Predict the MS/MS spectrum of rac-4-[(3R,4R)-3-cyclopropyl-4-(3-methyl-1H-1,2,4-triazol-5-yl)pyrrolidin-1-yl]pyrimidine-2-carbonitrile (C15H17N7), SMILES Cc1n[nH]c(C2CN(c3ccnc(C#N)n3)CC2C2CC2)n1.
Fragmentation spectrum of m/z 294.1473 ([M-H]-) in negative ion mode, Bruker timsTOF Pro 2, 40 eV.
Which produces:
92.0255 (59), 95.0499 (386), 105.0729 (26), 108.0558 (28), 117.0206 (44), 119.0366 (382), 121.0652 (167), 134.0727 (39), 145.0648 (113), 146.0730 (323), 147.0815 (29), 160.0880 (402), 162.1039 (999), 185.0829 (97), 199.0734 (46), 294.1459 (33)
